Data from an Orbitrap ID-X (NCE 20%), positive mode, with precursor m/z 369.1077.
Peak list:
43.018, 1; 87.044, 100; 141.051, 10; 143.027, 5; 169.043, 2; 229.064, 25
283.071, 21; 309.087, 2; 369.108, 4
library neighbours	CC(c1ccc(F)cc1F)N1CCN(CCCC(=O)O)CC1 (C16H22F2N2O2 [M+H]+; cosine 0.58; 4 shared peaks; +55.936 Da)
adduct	[M+H]+
formula	C17H18F2N2O3S
fragments	283.071 C13H13F2N2OS+; 229.064 C9H13N2O3S+; 143.027 C5H7N2OS+; 141.051 C8H7F2+; 87.044 C4H7O2+
smiles	CC(c1cc(F)ccc1F)N(C)C(=O)c1cnc(C2(C)OCCO2)s1
